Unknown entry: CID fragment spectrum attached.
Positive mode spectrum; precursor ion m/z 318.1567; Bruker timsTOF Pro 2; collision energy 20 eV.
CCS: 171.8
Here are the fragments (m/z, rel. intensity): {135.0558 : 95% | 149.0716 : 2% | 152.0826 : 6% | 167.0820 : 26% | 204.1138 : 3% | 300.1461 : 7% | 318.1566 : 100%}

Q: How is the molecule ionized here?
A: [M+H]+
Q: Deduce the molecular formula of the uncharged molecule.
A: C15H19N5O3
Q: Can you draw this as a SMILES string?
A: Cn1cc(OC2COCC2NC(=O)c2cc3n(n2)CCC3)cn1
